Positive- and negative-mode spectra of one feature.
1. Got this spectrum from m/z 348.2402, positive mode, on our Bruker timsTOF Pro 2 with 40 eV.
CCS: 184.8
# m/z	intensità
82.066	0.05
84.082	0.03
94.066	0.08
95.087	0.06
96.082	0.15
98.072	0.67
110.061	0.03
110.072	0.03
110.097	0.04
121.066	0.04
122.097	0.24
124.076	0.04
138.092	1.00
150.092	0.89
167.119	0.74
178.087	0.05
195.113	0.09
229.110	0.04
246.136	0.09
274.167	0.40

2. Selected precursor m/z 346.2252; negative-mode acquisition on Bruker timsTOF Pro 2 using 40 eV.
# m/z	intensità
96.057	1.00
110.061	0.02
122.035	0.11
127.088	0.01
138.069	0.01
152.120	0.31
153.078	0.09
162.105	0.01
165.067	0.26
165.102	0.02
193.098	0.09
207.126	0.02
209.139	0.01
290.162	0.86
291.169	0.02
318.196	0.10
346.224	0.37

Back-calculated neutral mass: 347.2329 from 348.2402 as [M+H]+; 347.2325 from 346.2252 as [M-H]-.
Q: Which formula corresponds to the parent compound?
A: C18H29N5O2
Q: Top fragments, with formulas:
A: from the [M+H]+ precursor, 274.167 C14H20N5O+; 167.119 C9H15N2O+; 150.092 C9H12NO+; 138.092 C8H12NO+; 98.072 C4H8N3+
Q: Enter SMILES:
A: Cc1cc(NC(=O)CNC2CCC(=O)NC23CCC3)n(C(C)(C)C)n1
Q: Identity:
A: N-(1-tert-butyl-3-methyl-1H-pyrazol-5-yl)-2-({6-oxo-5-azaspiro[3.5]nonan-9-yl}amino)acetamide
